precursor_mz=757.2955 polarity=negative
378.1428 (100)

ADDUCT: [2M-H]-
NEUTRAL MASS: 379.1508
FORMULA: C19H20F3N3O2
PRECURSOR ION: C38H39F6N6O4-
INSTRUMENT: Bruker timsTOF Pro 2
COLLISION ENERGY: 20 eV
CCS: 280.5
